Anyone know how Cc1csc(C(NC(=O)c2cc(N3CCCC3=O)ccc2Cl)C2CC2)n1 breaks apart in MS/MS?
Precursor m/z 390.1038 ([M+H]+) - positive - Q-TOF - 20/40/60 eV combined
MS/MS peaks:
strong (>30%): 152.053
medium (5-30%): 137.030 150.038 390.105
weak (<5%): 112.022 119.073 222.032
CCS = 192.4
